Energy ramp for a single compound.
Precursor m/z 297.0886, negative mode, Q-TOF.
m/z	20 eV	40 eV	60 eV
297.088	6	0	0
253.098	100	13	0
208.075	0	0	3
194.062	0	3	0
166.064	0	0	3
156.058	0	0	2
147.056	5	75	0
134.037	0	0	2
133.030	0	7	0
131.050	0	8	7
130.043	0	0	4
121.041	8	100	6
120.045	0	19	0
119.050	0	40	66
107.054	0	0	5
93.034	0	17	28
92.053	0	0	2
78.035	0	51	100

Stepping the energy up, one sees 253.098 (C15H13N2O2-) lose its lead to 78.035 (C5H4N-).
Which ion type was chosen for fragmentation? [M-H]-
MS2 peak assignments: 253.098 C15H13N2O2-; 147.056 C8H7N2O-; 121.041 C6H5N2O-; 119.050 C8H7O-; 93.034 C6H5O-; 78.035 C5H4N-
Write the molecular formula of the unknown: C16H14N2O4
What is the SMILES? O=C(NC1COc2ccccc2C1)c1ccc(C(=O)O)nc1
